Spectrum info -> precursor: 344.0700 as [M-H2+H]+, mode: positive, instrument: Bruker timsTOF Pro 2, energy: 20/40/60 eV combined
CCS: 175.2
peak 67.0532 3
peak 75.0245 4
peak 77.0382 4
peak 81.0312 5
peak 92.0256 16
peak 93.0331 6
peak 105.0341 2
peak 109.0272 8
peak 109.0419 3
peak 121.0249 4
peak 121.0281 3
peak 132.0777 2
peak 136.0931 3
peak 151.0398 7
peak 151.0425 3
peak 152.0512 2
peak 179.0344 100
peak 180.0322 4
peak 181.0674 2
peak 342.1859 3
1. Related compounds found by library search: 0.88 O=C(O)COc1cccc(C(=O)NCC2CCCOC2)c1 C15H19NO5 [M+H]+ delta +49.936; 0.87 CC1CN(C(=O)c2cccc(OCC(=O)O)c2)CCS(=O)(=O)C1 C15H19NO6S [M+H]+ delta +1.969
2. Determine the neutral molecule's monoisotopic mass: 345.0768
3. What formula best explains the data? C18H16ClNO4
4. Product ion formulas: 179.0344 C9H7O4+, 151.0398 C8H7O3+, 93.0331 C6H5O+
5. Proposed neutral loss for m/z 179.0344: C9H8ClN
6. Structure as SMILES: O=C(O)COc1cccc(C(=O)N2CCc3c(Cl)cccc3C2)c1
